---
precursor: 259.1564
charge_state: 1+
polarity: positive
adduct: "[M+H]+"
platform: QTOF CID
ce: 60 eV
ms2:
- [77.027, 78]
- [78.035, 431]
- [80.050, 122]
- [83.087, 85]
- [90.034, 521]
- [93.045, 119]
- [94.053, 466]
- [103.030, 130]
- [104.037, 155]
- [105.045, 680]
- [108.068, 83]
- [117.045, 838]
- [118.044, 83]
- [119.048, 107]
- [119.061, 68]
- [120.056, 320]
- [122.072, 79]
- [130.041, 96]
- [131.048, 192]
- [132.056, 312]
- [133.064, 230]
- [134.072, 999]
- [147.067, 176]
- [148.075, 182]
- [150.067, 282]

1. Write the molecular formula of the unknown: C14H18N4O
2. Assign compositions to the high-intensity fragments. 147.067 C7H7N4+; 134.072 C7H8N3+; 132.056 C7H6N3+; 117.045 C7H5N2+; 105.045 C6H5N2+; 94.053 C5H6N2+; 90.034 C6H4N+; 78.035 C5H4N+
3. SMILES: c1(-c2cnc(N)cc2C)noc(C2(C)CCCC2)n1
